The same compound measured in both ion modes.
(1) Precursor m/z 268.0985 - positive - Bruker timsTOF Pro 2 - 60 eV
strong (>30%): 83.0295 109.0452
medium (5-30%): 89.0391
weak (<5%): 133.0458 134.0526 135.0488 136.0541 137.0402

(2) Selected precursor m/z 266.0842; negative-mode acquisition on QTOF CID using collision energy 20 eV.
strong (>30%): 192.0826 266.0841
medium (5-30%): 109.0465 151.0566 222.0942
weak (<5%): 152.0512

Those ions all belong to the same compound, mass 267.0912 from 268.0985 as [M+H]+, 267.0915 from 266.0842 as [M-H]-.
Q: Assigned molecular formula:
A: C13H14FNO4
Q: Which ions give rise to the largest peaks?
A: from the [M-H]- precursor, 222.0942 C12H13FNO2-; 192.0826 C11H11FNO-; 109.0465 C7H6F-
Q: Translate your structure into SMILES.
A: Cc1c(F)cccc1C(=O)NC1(C(=O)O)CCOC1
